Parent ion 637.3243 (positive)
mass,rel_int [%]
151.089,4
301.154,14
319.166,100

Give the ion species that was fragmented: [2M+H]+. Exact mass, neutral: 318.1580. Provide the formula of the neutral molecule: C17H22N2O4. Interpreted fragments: 319.166 C17H23N2O4+, 301.154 C17H21N2O3+. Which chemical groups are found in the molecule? carboxylic acid, amide, benzene ring. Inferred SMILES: CC(=O)Nc1ccc(NC(=O)CC2(C(=O)O)CCCCC2)cc1. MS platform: Bruker timsTOF Pro 2. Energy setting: 20 eV. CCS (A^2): 249.2.
